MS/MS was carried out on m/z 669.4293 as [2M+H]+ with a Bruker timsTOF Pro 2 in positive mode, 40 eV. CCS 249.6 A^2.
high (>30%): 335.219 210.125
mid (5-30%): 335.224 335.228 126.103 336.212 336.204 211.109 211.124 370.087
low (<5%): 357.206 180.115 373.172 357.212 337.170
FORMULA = C16H26N6O2
SMILES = CCCn1c(C)nnc1CN1CCCC(O)(Cc2nc(C)no2)C1
NAME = 3-[(3-methyl-1,2,4-oxadiazol-5-yl)methyl]-1-[(5-methyl-4-propyl-4H-1,2,4-triazol-3-yl)methyl]piperidin-3-ol
